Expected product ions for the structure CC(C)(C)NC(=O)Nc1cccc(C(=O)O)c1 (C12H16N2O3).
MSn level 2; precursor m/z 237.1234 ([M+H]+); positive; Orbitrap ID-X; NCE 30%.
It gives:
<Mz>57.0696 94.0648 138.0547 146.0234 163.0498 181.0606</Mz>
<h>0.046 0.048 0.048 0.188 1.000 0.176</h>
<ann>"C4H9+" "C6H8N+" "C7H8NO2+" "C8H4NO2+" "C8H7N2O2+" "C8H9N2O3+"</ann>
